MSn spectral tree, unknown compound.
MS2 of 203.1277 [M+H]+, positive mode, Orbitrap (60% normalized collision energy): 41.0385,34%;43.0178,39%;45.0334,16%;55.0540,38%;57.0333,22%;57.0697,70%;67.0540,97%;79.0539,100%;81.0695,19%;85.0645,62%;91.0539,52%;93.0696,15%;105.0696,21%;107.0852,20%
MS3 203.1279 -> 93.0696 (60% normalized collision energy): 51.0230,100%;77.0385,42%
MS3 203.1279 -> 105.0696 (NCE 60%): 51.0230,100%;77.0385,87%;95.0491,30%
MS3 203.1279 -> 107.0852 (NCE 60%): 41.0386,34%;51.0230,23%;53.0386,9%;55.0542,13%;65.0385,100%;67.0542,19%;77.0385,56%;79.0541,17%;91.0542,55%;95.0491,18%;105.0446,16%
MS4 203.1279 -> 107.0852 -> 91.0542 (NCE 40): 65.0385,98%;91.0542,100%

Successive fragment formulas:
C10H19O4+ -(C3H10O4)-> C7H9+
C10H19O4+ -(C2H10O4)-> C8H9+
C10H19O4+ -(C2H8O4)-> C8H11+ -(CH4)-> C7H7+
Question: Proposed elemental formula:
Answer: C10H18O4
Question: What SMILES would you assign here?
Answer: CC(O)CCC(O)CC1CCC(=O)O1
